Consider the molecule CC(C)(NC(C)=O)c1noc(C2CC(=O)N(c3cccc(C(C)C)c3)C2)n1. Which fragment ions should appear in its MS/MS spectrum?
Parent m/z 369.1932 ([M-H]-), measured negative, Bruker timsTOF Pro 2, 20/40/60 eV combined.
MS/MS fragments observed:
m/z | intensité
108.033 | 80
109.040 | 54
140.084 | 71
166.098 | 202
228.104 | 999
240.115 | 33
269.120 | 46
270.126 | 231
369.194 | 117
Ion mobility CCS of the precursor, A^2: 205.3
